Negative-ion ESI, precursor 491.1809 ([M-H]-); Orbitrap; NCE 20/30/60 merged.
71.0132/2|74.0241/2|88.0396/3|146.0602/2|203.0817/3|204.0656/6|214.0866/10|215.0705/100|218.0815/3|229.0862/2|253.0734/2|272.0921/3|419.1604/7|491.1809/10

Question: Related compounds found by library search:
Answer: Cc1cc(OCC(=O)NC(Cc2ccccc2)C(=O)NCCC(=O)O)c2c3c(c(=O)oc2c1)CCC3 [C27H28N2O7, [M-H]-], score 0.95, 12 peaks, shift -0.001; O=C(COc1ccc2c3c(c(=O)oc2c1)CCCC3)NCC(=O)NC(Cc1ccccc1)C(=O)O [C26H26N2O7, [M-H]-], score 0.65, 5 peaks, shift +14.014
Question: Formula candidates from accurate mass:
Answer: C18H35F2N2O7PS (+2.3 ppm), C27H28N2O7 (-3.0 ppm), C23H25ClN10O (-4.0 ppm), C26H28F4N2OS (+4.7 ppm); 159 CHNOPSFCl formulas within 5 ppm
Question: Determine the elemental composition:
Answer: C27H28N2O7
Question: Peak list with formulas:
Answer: 419.1604 C24H23N2O5-; 272.0921 C15H14NO4-; 218.0815 C12H12NO3-; 215.0705 C13H11O3-; 214.0866 C13H12NO2-; 204.0656 C11H10NO3-; 203.0817 C11H11N2O2-; 88.0396 C3H6NO2-
Question: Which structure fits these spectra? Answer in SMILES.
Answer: Cc1c(OCC(=O)NC(Cc2ccccc2)C(=O)NCCC(=O)O)ccc2c3c(c(=O)oc12)CCC3
Question: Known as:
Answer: EiM07-17364
